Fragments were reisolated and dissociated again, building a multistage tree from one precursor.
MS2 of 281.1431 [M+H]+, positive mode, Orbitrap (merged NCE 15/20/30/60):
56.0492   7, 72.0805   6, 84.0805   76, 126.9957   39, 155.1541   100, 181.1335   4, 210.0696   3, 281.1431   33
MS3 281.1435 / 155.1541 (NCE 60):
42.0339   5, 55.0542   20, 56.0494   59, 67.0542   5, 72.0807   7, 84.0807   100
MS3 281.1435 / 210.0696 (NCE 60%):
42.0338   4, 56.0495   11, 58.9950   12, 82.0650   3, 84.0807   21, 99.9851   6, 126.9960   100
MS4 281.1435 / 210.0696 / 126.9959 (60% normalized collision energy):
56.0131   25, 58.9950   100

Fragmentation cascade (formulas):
C13H21N4OS+, minus C4H2N2OS gives C9H19N2+
C13H21N4OS+, minus C4H9N gives C9H12N3OS+, minus C5H9N gives C4H3N2OS+
So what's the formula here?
C13H20N4OS
Molecular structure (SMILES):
O=C(Nc1nccs1)N1CCCC1CN1CCCC1
